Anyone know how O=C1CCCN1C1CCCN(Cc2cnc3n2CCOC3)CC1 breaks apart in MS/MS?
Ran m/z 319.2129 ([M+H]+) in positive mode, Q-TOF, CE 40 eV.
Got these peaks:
98.0971 2 C6H12N+
109.0771 6 C6H9N2+
110.0972 3 C7H12N+
137.0721 100 C7H9N2O+
183.1503 5 C10H19N2O+
